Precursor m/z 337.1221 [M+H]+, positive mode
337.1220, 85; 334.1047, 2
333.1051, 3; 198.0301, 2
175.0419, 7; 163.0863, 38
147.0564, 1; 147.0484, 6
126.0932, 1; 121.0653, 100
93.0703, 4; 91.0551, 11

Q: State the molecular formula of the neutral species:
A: C16H20N2O4S
Q: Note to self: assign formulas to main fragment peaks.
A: 163.0863 C9H11N2O+, 147.0484 C6H11O2S+, 121.0653 C8H9O+, 93.0703 C7H9+, 91.0551 C7H7+
Q: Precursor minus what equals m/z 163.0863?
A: C7H10O3S
Q: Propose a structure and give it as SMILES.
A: COc1ccccc1Cc1noc(CC2CCCS(=O)(=O)C2)n1
Q: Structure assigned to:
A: 3-({3-[(2-methoxyphenyl)methyl]-1,2,4-oxadiazol-5-yl}methyl)-1lambda6-thiane-1,1-dione
Q: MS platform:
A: Bruker timsTOF Pro 2
Q: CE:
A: 20 eV
Q: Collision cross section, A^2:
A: 170.5
